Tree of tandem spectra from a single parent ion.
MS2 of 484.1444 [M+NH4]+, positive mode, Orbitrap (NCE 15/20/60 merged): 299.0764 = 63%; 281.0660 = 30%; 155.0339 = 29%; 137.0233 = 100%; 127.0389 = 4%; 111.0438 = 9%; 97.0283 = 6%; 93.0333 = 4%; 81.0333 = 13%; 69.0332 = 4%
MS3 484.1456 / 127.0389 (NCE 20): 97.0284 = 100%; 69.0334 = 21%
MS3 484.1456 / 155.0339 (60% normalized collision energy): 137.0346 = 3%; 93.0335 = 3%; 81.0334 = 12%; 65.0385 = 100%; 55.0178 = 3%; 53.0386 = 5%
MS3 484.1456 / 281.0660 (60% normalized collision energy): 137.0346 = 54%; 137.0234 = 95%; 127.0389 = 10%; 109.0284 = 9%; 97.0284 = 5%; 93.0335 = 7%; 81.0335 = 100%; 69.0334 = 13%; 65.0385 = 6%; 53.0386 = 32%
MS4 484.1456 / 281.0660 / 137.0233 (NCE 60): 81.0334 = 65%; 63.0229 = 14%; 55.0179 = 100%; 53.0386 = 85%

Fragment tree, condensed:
C21H26NO12+, minus C15H19NO9 gives C6H7O3+
C21H26NO12+, minus C14H19NO8 gives C7H7O4+
C21H26NO12+, minus C8H13NO5 gives C13H13O7+, minus C6H8O4 gives C7H5O3+
1. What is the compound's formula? C21H22O12
2. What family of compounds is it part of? Phenylpropanoids and polyketides > Tannins > Hydrolyzable tannins
3. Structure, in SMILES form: COc1cc(C(=O)O)ccc1OC1OC(COC(=O)c2ccc(O)c(O)c2)C(O)C(O)C1O
